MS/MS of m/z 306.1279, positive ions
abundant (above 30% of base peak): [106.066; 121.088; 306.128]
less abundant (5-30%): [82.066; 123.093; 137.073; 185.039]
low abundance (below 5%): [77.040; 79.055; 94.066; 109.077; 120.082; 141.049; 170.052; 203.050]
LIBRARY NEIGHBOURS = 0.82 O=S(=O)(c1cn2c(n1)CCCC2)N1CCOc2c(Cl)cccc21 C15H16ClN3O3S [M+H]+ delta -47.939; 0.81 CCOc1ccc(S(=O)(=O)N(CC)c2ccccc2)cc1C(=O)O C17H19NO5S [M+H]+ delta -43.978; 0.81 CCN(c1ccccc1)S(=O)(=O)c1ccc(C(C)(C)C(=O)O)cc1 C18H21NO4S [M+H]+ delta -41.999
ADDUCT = [M+H]+
FORMULA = C15H19N3O2S
FRAGMENTS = 123.093 C7H11N2+; 121.088 C8H11N+; 120.082 C8H10N+; 109.077 C6H9N2+; 106.066 C7H8N+
RDBE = 8
NAME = N-(2-ethylphenyl)-5H,6H,7H,8H-imidazo[1,2-a]pyridine-2-sulfonamide
SMILES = CCc1ccccc1NS(=O)(=O)c1cn2c(n1)CCCC2
INSTRUMENT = Bruker timsTOF Pro 2
COLLISION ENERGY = stepped 20/40/60 eV
CCS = 170.1
